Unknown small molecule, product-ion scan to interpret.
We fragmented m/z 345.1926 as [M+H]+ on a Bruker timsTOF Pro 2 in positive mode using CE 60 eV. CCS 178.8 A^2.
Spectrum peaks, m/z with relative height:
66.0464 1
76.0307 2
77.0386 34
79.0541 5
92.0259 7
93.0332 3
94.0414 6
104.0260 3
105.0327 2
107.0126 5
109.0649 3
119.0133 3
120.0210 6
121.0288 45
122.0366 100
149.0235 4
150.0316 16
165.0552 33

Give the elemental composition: C18H24N4O3. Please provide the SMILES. O(C)c1c(OC)cccc1C(=O)N1CCC(c2nncn2CC)CC1.
